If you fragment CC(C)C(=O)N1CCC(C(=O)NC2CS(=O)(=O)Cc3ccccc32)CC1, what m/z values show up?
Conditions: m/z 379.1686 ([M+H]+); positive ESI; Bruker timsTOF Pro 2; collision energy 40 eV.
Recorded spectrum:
m/z: 309.1279 | i: 12 | annotation: C15H21N2O3S+
m/z: 129.1028 | i: 3 | annotation: C6H13N2O+
m/z: 117.0705 | i: 7 | annotation: C9H9+
m/z: 112.0761 | i: 100 | annotation: C6H10NO+
m/z: 84.0815 | i: 16 | annotation: C5H10N+
